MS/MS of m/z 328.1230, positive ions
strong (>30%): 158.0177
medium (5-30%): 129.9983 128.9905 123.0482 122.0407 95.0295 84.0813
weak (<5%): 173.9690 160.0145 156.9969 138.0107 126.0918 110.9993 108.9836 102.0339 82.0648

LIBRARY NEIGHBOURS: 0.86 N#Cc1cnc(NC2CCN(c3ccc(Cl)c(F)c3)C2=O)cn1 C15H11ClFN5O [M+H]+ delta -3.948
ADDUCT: [M+H]+
NEUTRAL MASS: 327.1150
FORMULA: C15H19ClFN3O2
FRAGMENTS: 158.0177 C7H6ClFN+; 129.9983 C6H4ClF+; 123.0482 C7H6FN+; 122.0407 C7H5FN+; 84.0813 C5H10N+
SMILES: CC(=O)N1CCC(NC(=O)CNc2ccc(Cl)c(F)c2)CC1
INSTRUMENT: Bruker timsTOF Pro 2
COLLISION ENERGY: 60 eV
CCS: 172.7
